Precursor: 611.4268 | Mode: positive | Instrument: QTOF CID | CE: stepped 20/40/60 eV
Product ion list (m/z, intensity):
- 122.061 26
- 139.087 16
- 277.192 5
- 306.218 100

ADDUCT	[2M+H]+
NEUTRAL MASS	305.2103
FORMULA	C17H27N3O2
PRECURSOR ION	C34H55N6O4+
FRAGMENTS	306.218 C17H28N3O2+, 277.192 C16H25N2O2+, 139.087 C7H11N2O+, 122.061 C7H8NO+
GROUPS	amide; primary amine; pyridine
SMILES	Cc1c[nH]c(=O)c(CNC(=O)C(CN)C2CCCCCC2)c1
